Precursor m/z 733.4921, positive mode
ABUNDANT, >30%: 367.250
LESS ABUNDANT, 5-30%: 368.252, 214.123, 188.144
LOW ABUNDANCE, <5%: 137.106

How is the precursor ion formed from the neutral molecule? [2M+H]+. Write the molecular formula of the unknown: C22H30N4O. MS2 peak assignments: 367.250 C22H31N4O+, 214.123 C14H16NO+, 188.144 C13H18N+. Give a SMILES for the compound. Cc1nn(C)c(C)c1CCNC(=O)N1CC(c2ccccc2)C2CCCC21. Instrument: Bruker timsTOF Pro 2. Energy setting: 40 eV. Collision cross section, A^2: 271.2.
